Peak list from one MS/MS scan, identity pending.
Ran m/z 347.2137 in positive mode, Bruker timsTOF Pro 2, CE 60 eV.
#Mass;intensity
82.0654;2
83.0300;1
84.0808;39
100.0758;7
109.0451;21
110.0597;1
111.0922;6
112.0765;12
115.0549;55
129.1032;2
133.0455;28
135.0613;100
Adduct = [M+H]+
Formula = C20H27FN2O2
Smiles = CC(C)(C)C(=O)N1CCCC(C(=O)NC2CCc3c(F)cccc32)C1
Name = 1-(2,2-dimethylpropanoyl)-N-(4-fluoro-2,3-dihydro-1H-inden-1-yl)piperidine-3-carboxamide
